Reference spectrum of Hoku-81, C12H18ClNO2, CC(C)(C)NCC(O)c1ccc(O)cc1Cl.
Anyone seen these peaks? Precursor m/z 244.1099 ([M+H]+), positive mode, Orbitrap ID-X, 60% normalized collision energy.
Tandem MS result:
**INTENSE (> 30 %)** 107.049	134.060	135.068
**MODERATE (5–30 %)** 57.070	106.065	125.015	170.037
**FAINT (≤ 5 %)** 79.054
